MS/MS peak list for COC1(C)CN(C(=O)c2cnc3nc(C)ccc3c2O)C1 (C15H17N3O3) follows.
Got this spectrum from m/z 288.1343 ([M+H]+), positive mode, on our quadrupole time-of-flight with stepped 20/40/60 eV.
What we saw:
102.092 → 0.05
104.050 → 0.14
131.061 → 0.11
159.056 → 0.19
187.051 → 1.00
288.135 → 0.21
